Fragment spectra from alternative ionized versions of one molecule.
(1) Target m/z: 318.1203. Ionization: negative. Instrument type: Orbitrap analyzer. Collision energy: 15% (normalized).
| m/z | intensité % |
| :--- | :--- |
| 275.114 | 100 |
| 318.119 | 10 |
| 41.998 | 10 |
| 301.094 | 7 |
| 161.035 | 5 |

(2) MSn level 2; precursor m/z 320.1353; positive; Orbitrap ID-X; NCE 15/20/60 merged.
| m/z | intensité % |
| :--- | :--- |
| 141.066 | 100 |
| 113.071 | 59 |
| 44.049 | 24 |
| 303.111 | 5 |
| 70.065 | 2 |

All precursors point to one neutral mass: 319.1276 from 318.1203 as [M-H]-; 319.1280 from 320.1353 as [M+H]+.
Q: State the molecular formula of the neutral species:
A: C14H17N5O4
Q: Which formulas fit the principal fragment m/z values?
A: from the [M+H]+ precursor, 141.066 C6H9N2O2+; 113.071 C5H9N2O+; 44.049 C2H6N+
Q: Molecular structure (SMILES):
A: NC(=O)NC(=O)c1cccc(NC(=O)CN2CCCNC2=O)c1
